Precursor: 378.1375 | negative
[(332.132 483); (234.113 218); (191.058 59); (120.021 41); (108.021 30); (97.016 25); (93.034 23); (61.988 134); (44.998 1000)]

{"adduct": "[M+HCOO]-", "neutral_mass": "333.1399", "candidate_formulas": "C11H17F6N5 (+1.4 ppm), C18H23NO3S (-1.7 ppm), C9H25FN5O3PS (-2.0 ppm), C12H26Cl2FN3O2 (+2.1 ppm), C11H23N7OS2 (-3.8 ppm); 24 CHNOPSFCl formulas within 5 ppm", "formula": "C18H23NO3S", "name": "N-{2-hydroxy-2-[(thiophen-3-yl)methyl]propyl}-4-(propan-2-yloxy)benzamide", "smiles": "CC(C)Oc1ccc(C(=O)NCC(C)(O)Cc2ccsc2)cc1", "instrument": "Orbitrap ID-X", "collision_energy": "stepped or merged NCE 15/20/60"}
